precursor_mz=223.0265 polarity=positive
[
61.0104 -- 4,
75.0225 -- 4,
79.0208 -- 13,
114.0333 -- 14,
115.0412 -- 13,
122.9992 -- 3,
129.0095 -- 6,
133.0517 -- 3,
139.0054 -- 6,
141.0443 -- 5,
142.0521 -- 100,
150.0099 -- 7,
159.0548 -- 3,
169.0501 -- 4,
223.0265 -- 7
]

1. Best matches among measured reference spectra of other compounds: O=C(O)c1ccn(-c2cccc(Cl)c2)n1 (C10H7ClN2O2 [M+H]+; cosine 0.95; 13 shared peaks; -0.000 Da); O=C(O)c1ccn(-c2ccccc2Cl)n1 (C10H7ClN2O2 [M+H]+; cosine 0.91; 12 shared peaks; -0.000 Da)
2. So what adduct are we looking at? [M+H]+
3. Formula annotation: C10H7ClN2O2
4. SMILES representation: c1cc(Cl)ccc1-n1ccc(C(=O)O)n1
5. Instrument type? Orbitrap ID-X
6. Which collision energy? NCE 60
